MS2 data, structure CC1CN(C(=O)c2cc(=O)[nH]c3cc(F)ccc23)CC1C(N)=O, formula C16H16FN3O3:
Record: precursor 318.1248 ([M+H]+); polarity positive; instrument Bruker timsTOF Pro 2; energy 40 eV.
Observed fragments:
strong (>30%): 134.0404 [C8H5FN+] 162.0353 [C9H5FNO+] 190.0303 [C10H5FNO2+]
weak (<5%): 273.1052 [C15H14FN2O2+]
CCS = 172.4
